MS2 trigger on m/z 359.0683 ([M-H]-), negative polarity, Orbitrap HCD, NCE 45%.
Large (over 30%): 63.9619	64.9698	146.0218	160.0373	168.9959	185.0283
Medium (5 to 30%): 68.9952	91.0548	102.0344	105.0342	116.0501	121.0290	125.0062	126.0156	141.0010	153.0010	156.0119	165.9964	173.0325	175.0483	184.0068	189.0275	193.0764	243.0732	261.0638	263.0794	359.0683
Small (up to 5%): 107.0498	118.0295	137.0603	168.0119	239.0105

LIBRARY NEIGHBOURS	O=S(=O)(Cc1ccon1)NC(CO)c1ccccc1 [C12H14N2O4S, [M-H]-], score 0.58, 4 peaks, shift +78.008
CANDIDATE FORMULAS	C15H15F3N2O3S (+0.1 ppm), C13H12N8O3S (+0.7 ppm), C16H19F2O3PS (-1.3 ppm), C13H10ClFN10 (-1.9 ppm), C15H18ClF5S (+5.0 ppm); 73 CHNOPSFCl formulas within 5 ppm
FORMULA	C15H15F3N2O3S
SMILES	FC(F)(F)c1cccc(CNS(=O)(=O)c2ccccc2COC)n1
